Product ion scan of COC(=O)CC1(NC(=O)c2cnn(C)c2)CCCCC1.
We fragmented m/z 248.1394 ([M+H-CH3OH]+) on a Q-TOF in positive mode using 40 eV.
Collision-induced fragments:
x=67.0548 y=4; x=77.0395 y=2; x=79.0545 y=8; x=80.0619 y=3; x=81.0331 y=7;
x=81.0705 y=3; x=93.0695 y=2; x=95.0857 y=28; x=109.0403 y=100; x=123.0810 y=42;
x=126.0652 y=3
CCS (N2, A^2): 156.0
